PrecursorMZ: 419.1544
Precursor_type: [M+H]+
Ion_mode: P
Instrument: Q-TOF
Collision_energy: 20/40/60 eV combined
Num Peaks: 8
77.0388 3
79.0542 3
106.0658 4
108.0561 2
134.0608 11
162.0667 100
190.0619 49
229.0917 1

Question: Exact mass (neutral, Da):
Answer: 418.1463
Question: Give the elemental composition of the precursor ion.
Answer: C23H23N4O2S+
Question: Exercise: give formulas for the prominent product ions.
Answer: 190.0619 C9H8N3O2+, 162.0667 C8H8N3O+, 134.0608 C8H8NO+, 106.0658 C7H8N+, 79.0542 C6H7+, 77.0388 C6H5+
Question: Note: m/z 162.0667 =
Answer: C8H8N3O+
Question: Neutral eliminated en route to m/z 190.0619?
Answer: C14H15NS
Question: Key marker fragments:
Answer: 77.0388 = phenyl
Question: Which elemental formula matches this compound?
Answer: C23H22N4O2S
Question: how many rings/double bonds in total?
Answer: 15
Question: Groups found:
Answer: amide; benzene ring; pyrazole; pyrimidine
Question: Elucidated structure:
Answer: Cc1ccc(Sc2ccc(NC(=O)Cc3c(C)[nH]c4ccnn4c3=O)cc2)c(C)c1
